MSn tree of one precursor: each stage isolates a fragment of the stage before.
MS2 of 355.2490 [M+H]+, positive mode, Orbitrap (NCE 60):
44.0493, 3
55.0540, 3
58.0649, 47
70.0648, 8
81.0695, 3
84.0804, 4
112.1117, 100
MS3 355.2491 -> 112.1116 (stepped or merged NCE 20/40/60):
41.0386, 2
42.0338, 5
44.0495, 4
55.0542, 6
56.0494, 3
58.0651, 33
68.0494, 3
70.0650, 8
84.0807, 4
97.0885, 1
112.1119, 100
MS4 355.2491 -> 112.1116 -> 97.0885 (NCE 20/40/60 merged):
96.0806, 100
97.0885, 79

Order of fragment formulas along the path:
C21H31N4O+ -(C14H17N3O)-> C7H14N+ -(CH3)-> C6H11N+
formula: C21H30N4O
smiles: Cc1ccc2[nH]c(C(=O)N3CCN(CC4CCCCN4C)CC3)cc2c1
